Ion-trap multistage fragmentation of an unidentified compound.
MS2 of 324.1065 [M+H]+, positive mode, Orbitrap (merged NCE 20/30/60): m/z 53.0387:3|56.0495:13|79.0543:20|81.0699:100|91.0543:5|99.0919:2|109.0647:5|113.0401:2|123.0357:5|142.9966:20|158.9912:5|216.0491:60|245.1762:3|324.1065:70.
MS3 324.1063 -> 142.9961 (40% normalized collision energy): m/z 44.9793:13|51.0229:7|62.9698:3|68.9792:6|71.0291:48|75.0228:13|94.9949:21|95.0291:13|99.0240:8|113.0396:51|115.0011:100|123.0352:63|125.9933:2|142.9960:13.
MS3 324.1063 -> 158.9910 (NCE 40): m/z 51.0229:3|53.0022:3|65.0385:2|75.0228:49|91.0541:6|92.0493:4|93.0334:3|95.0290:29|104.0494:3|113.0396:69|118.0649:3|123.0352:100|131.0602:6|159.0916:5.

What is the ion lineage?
C16H19FNO3S+ -(C10H15NO2)-> C6H4FOS+
C16H19FNO3S+ -(C10H15NO)-> C6H4FO2S+
Formula: C16H18FNO3S
Smiles: O=C(C1CC=CCC1)N1CC(S(=O)(=O)c2ccc(F)cc2)C1
